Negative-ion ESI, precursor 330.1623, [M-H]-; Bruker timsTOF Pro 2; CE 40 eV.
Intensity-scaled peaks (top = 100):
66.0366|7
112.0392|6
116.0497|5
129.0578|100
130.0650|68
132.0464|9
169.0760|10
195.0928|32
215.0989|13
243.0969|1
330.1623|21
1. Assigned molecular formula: C18H22FN3O2
2. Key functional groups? amide, tertiary amine, benzene ring, indole, morpholine, pyrrolidine
3. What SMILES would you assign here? O=C(C1CC(F)CN1Cc1cccc2[nH]ccc12)N1CCOCC1
